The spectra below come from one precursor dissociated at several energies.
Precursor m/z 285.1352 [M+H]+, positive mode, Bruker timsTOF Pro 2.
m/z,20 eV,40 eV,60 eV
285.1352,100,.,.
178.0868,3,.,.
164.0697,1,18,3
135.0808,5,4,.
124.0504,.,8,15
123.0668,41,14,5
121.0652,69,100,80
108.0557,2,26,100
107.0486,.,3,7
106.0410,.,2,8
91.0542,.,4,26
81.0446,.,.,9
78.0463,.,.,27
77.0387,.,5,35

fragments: 123.0668 C5H7N4+, 121.0652 C8H9O+, 91.0542 C7H7+, 78.0463 C6H6+, 77.0387 C6H5+
formula: C15H16N4O2
smiles: COc1ccc(CCc2nc(-c3cnn(C)c3)no2)cc1
